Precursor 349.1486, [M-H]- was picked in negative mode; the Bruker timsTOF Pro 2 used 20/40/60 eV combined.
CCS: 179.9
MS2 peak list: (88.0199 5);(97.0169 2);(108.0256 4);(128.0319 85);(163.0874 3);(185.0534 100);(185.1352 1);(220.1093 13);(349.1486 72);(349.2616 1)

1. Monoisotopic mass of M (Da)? 350.1554
2. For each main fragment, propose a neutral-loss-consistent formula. 220.1093 C11H14N3O2-; 185.0534 C8H7F2N2O-; 163.0874 C9H11N2O-; 128.0319 C6H4F2N-; 108.0256 C6H3FN-
3. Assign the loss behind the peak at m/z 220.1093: C6H5F2N
4. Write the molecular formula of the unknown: C17H20F2N4O2
5. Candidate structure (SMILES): Cc1nn(C)c(C)c1CCC(=O)NCC(=O)Nc1ccc(F)c(F)c1
6. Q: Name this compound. N-{[(3,4-difluorophenyl)carbamoyl]methyl}-3-(1,3,5-trimethyl-1H-pyrazol-4-yl)propanamide
